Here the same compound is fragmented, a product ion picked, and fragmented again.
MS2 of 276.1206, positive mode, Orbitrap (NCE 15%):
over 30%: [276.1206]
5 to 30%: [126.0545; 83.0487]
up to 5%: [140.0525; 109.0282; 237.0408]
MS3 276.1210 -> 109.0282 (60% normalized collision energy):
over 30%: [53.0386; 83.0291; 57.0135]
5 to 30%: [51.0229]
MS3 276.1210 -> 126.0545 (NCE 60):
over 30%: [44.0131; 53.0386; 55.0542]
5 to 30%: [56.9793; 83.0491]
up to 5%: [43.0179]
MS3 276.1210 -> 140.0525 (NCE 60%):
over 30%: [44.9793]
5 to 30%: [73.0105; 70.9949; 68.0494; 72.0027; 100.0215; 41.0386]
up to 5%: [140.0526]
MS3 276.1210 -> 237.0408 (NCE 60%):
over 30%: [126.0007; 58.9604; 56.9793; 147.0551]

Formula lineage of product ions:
C13H17F3NO2+ -(C7H12F3N)-> C6H5O2+
C13H17F3NO2+ -(C7H9F3)-> C6H8NO2+
C13H17F3NO2+ -(CH11O)-> C12H6F3NO+
ADDUCT	[M+H]+
FORMULA	C13H16F3NO2
SMILES	Cc1cc(C(=O)NC2CCC(C(F)(F)F)CC2)co1
